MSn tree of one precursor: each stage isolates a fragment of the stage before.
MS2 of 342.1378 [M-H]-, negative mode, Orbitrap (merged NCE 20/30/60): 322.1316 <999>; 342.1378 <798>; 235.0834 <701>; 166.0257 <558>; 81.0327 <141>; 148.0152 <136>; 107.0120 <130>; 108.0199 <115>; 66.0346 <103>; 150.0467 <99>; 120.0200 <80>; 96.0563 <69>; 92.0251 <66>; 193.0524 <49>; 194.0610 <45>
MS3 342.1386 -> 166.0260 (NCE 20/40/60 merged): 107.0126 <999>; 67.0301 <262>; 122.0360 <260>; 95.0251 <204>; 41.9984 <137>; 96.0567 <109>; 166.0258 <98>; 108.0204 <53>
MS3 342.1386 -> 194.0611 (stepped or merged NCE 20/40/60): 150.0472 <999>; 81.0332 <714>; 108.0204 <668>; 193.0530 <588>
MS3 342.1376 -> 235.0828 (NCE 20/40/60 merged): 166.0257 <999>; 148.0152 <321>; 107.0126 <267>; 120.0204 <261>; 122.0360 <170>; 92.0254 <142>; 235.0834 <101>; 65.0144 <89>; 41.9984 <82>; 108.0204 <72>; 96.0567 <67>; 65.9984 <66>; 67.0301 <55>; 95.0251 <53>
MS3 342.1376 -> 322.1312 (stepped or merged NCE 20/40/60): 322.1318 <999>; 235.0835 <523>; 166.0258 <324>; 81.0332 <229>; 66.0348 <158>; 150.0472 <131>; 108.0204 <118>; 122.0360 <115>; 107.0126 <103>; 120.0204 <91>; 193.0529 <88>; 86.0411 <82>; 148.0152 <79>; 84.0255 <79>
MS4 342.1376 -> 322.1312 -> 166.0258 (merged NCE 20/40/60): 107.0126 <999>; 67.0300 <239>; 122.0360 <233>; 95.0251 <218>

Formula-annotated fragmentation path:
C14H18F2N5O3- -(C4H7F2N)-> C10H11N4O3-
C14H18F2N5O3- -(FH)-> C14H17FN5O3-
Formula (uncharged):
C14H19F2N5O3
Structure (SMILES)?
O=C(Cn1cc(NC(=O)N2CCC(F)(F)C2)cn1)N1CCOCC1
